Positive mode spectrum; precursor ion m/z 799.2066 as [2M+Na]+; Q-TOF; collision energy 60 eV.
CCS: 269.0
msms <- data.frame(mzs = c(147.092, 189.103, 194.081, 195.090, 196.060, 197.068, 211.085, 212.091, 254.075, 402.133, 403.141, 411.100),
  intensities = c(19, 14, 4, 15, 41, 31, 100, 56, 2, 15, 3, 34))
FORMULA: C19H20N2O5S
FRAGMENTS: 211.085 C11H12N2NaO+, 197.068 C10H10N2NaO+, 195.090 C11H12N2Na+, 147.092 C9H11N2+
GROUPS: ester; amide; methoxy; aniline nitrogen; sulfonamide; benzene ring
NAME: methyl 4-[(8-acetamido-1,2,3,4-tetrahydroquinolin-1-yl)sulfonyl]benzoate
SMILES: COC(=O)c1ccc(S(=O)(=O)N2CCCc3cccc(NC(C)=O)c32)cc1
